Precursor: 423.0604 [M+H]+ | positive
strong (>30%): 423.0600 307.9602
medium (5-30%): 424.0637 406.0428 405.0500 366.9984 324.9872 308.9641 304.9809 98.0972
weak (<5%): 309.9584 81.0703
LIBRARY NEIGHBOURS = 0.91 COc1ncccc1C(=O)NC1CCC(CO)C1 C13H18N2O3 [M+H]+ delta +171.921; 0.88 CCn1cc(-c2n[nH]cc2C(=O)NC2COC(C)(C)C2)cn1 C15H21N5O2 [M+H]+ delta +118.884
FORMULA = C16H15Cl2F3N4O2
FRAGMENTS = 405.0500 C16H14Cl2F3N4O+; 366.9984 C12H8Cl2F3N4O2+; 324.9872 C10H6Cl2F3N4O+; 307.9602 C10H3Cl2F3N3O+; 98.0972 C6H12N+
GROUPS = amide, alcohol, pyridine, pyrazole, trifluoromethyl, aryl chloride
SMILES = CC=CCC(CO)NC(=O)c1cnn(-c2ncc(Cl)cc2Cl)c1C(F)(F)F
NAME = 1-(3,5-dichloropyridin-2-yl)-N-(1-hydroxyhex-4-en-2-yl)-5-(trifluoromethyl)-1H-pyrazole-4-carboxamide
INSTRUMENT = Bruker timsTOF Pro 2
COLLISION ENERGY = 20 eV
CCS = 190.1
